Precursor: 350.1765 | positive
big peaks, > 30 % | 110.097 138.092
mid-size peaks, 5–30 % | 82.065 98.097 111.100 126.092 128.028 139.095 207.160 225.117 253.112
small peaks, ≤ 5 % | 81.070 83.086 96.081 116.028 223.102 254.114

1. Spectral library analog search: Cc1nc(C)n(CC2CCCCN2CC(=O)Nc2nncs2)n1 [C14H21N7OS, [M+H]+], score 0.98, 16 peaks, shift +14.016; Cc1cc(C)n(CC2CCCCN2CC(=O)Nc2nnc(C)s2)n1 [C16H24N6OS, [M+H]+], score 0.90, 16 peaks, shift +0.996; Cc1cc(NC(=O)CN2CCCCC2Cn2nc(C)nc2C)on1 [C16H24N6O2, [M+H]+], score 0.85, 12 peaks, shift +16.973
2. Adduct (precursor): [M+H]+
3. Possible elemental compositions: C10H26F2N5O4P (+0.5 ppm), C15H23N7OS (+2.1 ppm), C17H32ClNS2 (+7.9 ppm); 42 CHNOPSFCl formulas within 10 ppm
4. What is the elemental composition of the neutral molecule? C15H23N7OS
5. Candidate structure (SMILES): C(C(=O)Nc1nnc(C)s1)N1CCCCC1Cn1nc(C)nc1C
6. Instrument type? Bruker timsTOF Pro 2
7. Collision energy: 40 eV
8. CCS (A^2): 179.9
